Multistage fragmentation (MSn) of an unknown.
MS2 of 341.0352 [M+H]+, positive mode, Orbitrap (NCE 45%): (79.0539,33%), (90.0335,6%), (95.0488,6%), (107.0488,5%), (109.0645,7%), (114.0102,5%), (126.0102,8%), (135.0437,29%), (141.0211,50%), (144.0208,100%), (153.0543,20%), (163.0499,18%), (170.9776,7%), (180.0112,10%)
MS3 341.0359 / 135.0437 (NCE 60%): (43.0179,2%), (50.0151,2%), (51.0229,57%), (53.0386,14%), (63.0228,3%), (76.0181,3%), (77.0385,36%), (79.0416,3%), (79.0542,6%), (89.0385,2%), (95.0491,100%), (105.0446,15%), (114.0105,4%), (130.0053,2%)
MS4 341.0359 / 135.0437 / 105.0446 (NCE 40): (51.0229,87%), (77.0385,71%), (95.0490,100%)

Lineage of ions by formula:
C14H14ClN2O4S+, minus C6H7ClN2O2S gives C8H7O2+
What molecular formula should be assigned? C14H13ClN2O4S. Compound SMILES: Cc1cc(S(=O)(=O)NCc2cc(Cl)ccn2)ccc1C(=O)O.
